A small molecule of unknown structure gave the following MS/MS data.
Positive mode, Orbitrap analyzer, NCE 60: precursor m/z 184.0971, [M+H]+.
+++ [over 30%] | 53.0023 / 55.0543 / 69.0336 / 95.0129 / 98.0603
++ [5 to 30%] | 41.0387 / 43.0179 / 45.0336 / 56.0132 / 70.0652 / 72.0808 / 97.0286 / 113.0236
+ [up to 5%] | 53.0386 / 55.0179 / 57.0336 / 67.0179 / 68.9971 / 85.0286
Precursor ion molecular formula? C9H14NO3+. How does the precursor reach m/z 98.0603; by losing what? C4H6O2. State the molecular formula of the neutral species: C9H13NO3. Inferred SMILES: O=C(O)C1(C(=O)N2CCCC2)CC1.
